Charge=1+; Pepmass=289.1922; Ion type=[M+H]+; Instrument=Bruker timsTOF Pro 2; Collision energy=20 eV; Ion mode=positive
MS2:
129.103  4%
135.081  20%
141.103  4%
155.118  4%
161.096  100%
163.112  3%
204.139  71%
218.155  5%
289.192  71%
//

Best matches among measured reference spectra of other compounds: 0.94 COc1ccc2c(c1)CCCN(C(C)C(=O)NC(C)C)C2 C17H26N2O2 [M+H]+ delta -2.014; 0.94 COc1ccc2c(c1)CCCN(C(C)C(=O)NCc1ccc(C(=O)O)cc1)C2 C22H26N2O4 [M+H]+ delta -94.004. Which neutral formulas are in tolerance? C14H25FN2O3 (0.0 ppm), C16H29ClO2 (-2.4 ppm), C17H24N2O2 (+4.0 ppm), C10H21FN8O (+9.3 ppm); 13 CHNOPSFCl formulas within 10 ppm. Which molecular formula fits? C17H24N2O2. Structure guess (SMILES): C=CCNC(=O)C(C)N1CCCc2cc(OC)ccc2C1.
